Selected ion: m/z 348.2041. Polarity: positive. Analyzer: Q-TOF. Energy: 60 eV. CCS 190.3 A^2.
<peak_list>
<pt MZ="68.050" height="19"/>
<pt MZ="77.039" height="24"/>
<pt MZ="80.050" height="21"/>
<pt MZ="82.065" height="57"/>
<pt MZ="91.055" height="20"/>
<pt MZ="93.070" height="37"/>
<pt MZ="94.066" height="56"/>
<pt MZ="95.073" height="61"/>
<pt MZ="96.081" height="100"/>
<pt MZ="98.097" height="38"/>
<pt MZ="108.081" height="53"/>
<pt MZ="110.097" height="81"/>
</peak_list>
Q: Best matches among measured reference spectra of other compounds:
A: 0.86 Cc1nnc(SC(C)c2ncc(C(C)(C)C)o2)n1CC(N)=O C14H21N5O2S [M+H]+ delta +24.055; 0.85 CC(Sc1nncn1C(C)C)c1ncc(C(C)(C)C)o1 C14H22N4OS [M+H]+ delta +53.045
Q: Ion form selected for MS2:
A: [M+H]+
Q: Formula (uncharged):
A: C17H25N5O3
Q: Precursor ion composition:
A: C17H26N5O3+
Q: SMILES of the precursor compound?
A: c1nc(C(C)N2CCC(n3cc(C(=O)OC)nn3)C2)oc1C(C)(C)C
Q: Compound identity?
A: methyl 1-{1-[1-(5-tert-butyl-1,3-oxazol-2-yl)ethyl]pyrrolidin-3-yl}-1H-1,2,3-triazole-4-carboxylate
